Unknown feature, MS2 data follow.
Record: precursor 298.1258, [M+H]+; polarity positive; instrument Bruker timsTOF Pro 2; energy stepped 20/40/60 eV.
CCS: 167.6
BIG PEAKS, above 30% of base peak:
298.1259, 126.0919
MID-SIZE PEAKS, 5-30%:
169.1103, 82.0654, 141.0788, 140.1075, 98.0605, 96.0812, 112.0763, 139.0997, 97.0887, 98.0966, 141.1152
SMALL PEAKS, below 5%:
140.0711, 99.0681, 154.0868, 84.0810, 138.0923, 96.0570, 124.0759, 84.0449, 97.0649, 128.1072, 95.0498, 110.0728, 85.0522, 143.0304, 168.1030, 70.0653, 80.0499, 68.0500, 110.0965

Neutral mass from [M+H]+: 298.1258 - 1.0073 = 297.1185 Da.
Formula: C15H17F2NO3, +2.9 ppm, RDBE 7 (one of 28 candidates at 10 ppm).
The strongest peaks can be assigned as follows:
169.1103 C9H15NO2+, loss of C6H3F2O
141.0788 C7H11NO2+, loss of C8H7F2O
140.1075 C8H14NO+, loss of C7H4F2O2
139.0997 C8H13NO+, loss of C7H5F2O2
126.0919 C7H12NO+, loss of C8H6F2O2
112.0763 C6H10NO+, loss of C9H8F2O2
98.0605 C5H8NO+, loss of C10H10F2O2
96.0812 C6H10N+, loss of C9H8F2O3
82.0654 C5H8N+, loss of C10H10F2O3
Pretty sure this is O=C(COc1ccc(F)cc1F)N1CCC2(CCOC2)C1 - formula checks out as C15H17F2NO3.
